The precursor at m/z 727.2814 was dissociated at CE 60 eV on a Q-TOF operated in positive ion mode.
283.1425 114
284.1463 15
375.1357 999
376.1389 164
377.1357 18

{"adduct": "[2M+Na]+", "neutral_mass": "352.1457", "formula": "C17H24N2O4S", "fragments": "283.1425 C15H20N2NaO2+", "name": "2-{2-[2-(4-ethoxyphenyl)pyrrolidin-1-yl]-2-oxoethyl}-1lambda6,2-thiazolidine-1,1-dione", "smiles": "CCOc1ccc(C2CCCN2C(=O)CN2CCCS2(=O)=O)cc1"}
